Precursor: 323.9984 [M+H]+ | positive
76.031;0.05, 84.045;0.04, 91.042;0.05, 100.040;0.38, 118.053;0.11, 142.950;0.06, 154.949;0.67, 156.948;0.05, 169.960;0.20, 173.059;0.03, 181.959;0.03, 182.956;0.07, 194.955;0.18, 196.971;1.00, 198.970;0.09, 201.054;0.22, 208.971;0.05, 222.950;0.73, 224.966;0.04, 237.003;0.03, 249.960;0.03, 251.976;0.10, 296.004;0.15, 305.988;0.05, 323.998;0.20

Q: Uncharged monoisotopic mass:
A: 322.9906
Q: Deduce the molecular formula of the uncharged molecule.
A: C12H10BrN3O3
Q: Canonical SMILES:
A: O=C1NC(c2nc(-c3ccc(Br)cc3)no2)CCO1
Q: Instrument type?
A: Bruker timsTOF Pro 2
Q: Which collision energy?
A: stepped 20/40/60 eV
Q: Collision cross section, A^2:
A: 172.9
